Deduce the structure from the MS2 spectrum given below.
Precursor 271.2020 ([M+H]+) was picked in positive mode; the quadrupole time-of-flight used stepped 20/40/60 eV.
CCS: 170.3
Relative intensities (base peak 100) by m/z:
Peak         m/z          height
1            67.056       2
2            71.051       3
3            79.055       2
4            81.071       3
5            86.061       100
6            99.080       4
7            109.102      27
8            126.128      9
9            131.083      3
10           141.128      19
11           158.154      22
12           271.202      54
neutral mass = 270.1943
precursor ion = C14H27N2O3+
fragments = 158.154 C9H20NO+, 141.128 C9H17O+, 126.128 C8H16N+, 109.102 C8H13+, 86.061 C4H8NO+
formula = C14H26N2O3
rdbe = 3
groups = amide; methoxy; secondary amine; morpholine
smiles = CCC1(CC)C(NC(=O)C2COCCN2)CC1OC
